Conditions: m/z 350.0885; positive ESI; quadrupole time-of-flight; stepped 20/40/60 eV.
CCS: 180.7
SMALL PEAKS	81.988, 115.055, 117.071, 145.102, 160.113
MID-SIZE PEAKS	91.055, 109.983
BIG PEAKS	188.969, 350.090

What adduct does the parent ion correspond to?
[M+H]+
Elemental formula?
C17H19NO3S2
Please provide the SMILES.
CS(=O)(=O)c1cc(C(=O)N2CCC(Cc3ccccc3)C2)cs1
